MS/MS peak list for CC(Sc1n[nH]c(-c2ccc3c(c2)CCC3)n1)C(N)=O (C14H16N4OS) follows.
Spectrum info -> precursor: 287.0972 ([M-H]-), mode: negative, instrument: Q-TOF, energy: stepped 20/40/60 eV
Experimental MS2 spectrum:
Ion m/z	norm. int.
287.097	999
216.060	657
215.053	548
270.071	313
184.088	181
187.046	119
199.099	85
242.075	52
244.091	35
Ion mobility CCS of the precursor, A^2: 173.5
